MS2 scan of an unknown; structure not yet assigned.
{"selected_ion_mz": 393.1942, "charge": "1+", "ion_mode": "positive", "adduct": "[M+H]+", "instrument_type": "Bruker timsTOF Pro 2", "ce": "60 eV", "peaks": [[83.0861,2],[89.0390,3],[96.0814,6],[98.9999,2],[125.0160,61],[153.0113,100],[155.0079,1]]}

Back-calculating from [M+H]+, 393.1942 - 1.0073 yields a neutral mass of 392.1869 Da.
Elemental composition C21H29ClN2O3 (+0.6 ppm, RDBE 8), picked from 92 formulas within 10 ppm.
Consistent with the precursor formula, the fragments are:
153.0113 C8H6ClO+, loss of C13H24N2O2
125.0160 C7H6Cl+, loss of C14H24N2O3; chlorobenzyl
96.0814 C6H10N+, loss of C15H20ClNO3
89.0390 C7H5+, loss of C14H25ClN2O3
Structure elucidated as Cc1c(Cl)cccc1C(=O)NCC1(O)CCN(C(=O)C2CC(C)(C)C2)CC1; its formula is C21H29ClN2O3.
